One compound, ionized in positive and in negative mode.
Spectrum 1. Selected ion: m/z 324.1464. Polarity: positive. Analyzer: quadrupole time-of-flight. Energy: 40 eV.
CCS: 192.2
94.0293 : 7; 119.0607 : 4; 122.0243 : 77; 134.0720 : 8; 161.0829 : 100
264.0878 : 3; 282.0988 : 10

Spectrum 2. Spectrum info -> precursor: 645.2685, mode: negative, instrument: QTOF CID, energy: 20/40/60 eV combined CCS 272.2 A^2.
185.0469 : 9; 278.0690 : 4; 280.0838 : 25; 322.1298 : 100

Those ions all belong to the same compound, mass 323.1391 from 324.1464 as [M+H]+, 323.1379 from 645.2685 as [2M-H]-.
{"formula": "C17H17N5O2", "fragments": "from the [M+H]+ precursor, 282.0988 C14H12N5O2+, 161.0829 C8H9N4+, 122.0243 C6H4NO2+, 119.0607 C7H7N2+, 94.0293 C5H4NO+", "smiles": "CC(C)Oc1ccc(C(=O)Nc2cccc(-c3nnc[nH]3)c2)cn1"}
